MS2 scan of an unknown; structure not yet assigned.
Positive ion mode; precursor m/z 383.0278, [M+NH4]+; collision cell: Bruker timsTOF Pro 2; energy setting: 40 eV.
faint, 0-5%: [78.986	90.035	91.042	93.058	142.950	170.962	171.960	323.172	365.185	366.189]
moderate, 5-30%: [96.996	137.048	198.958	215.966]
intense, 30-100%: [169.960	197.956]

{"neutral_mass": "364.9933", "precursor_ion": "C12H20BrN2O5S+", "fragments": "215.966 C7H7BrNO2+, 197.956 C7H5BrNO+, 169.960 C6H5BrN+, 137.048 C7H7NO2+, 90.035 C6H4N+", "formula": "C12H16BrNO5S", "rdbe": "5", "groups": "carboxylic acid; methoxy; aniline nitrogen; sulfonamide; benzene ring; aryl bromide", "smiles": "CCC(CS(=O)(=O)Nc1cc(Br)cc(C(=O)O)c1)OC", "name": "3-bromo-5-(2-methoxybutanesulfonamido)benzoic acid"}
